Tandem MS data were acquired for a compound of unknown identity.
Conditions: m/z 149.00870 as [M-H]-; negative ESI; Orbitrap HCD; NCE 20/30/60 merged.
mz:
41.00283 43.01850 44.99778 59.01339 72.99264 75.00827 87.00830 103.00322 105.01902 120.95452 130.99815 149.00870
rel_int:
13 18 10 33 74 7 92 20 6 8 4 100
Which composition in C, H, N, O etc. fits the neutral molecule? C4H6O6
Functional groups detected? carboxylic acid, alcohol
Structure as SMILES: O=C(O)C(O)C(O)C(=O)O
Library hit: Tartaric acid
